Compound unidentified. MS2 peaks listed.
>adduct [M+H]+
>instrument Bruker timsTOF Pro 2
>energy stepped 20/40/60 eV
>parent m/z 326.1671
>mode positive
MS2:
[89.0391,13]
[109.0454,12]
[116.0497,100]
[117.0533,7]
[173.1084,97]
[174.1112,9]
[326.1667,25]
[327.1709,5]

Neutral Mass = 325.1590
Precursor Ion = C19H21FN3O+
Fragments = 116.0497 C8H6N+, 109.0454 C7H6F+, 89.0391 C7H5+
Diagnostic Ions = 109.0454 = fluorobenzyl
Formula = C19H20FN3O
Rdbe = 11
Groups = amide; tertiary amine; nitrile; benzene ring; aryl fluoride
Smiles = CCN(CC(=O)NCc1ccc(F)cc1)Cc1cccc(C#N)c1
